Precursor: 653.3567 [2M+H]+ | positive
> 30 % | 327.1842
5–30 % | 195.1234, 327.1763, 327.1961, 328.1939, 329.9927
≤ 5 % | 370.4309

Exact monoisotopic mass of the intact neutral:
326.1743
Molecular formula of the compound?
C18H22N4O2
Putative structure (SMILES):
Cc1cccc(CC(=O)NC2CCC(=O)NC2c2cncn2C)c1
MS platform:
Bruker timsTOF Pro 2
Collision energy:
20/40/60 eV combined
Collision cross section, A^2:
227.1
